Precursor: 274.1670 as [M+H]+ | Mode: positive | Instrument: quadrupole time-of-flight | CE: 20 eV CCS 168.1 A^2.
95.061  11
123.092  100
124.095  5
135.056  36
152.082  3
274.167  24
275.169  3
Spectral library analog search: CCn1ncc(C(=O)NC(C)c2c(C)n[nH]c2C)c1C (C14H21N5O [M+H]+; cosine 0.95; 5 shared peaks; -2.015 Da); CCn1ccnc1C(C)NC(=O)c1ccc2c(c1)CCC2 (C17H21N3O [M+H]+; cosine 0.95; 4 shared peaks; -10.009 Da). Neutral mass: 273.1590. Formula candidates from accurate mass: C6H21ClFN9 (+1.7 ppm), C14H19N5O (+2.8 ppm), C9H19F4N5 (+7.6 ppm), C13H23NO5 (+7.7 ppm), C11H23N5OS (-9.5 ppm); 10 CHNOPSFCl formulas within 10 ppm. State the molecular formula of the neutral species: C14H19N5O. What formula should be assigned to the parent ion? C14H20N5O+. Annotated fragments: 135.056 C7H7N2O+, 123.092 C7H11N2+, 95.061 C5H7N2+. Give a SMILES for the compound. CC(Cc1cnn(C)c1)NC(=O)c1cc2n(n1)CCC2. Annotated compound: N-[1-(1-methyl-1H-pyrazol-4-yl)propan-2-yl]-4H,5H,6H-pyrrolo[1,2-b]pyrazole-2-carboxamide.
